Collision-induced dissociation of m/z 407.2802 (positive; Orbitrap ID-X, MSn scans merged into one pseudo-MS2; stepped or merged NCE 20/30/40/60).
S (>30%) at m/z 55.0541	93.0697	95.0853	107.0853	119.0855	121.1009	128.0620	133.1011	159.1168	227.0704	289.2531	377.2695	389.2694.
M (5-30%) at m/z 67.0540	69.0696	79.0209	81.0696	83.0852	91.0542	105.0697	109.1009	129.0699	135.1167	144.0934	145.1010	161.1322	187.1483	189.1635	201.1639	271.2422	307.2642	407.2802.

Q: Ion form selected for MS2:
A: [M+H-2H2O]+
Q: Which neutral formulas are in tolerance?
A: C25H46O2S2 (+0.3 ppm), C24H46Cl2F2 (-0.9 ppm), C24H42O7 (+2.3 ppm), C18H43N4O6P (+4.6 ppm); 31 CHNOPSFCl formulas within 5 ppm
Q: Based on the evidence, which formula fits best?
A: C24H42O7
Q: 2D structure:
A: CC(CCOC(=O)CCC(=O)O)CCC1(C)C(C)CCC2(C)C1CC(O)C(O)C2(C)O
